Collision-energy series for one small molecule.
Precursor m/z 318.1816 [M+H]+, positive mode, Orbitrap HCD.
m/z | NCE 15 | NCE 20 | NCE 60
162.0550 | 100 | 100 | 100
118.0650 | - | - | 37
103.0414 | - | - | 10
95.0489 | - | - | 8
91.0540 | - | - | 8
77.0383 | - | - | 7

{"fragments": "162.0550 C9H8NO2+; 118.0650 C8H8N+; 103.0414 C7H5N+", "formula": "C17H23N3O3", "smiles": "CC(=O)NC1CCC(NCc2ccc3c(c2)oc(=O)n3C)CC1", "name": "N-(4-{[(3-methyl-2-oxo-2,3-dihydro-1,3-benzoxazol-6-yl)methyl]amino}cyclohexyl)acetamide"}
